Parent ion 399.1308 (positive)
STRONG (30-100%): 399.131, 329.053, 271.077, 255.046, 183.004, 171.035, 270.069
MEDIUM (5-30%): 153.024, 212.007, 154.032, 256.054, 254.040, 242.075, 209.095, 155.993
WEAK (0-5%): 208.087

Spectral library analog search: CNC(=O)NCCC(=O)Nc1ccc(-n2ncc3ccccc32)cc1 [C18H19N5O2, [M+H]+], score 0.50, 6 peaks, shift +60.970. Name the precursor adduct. [M+H]+. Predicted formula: C20H22N4OS2. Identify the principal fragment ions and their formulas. 329.053 C15H13N4OS2+. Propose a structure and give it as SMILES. CCCCCSc1nnc2n(-c3ccccc3)c(=O)c3c(C)c(C)sc3n12. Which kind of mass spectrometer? Orbitrap ID-X. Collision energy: stepped or merged NCE 20/45/60.
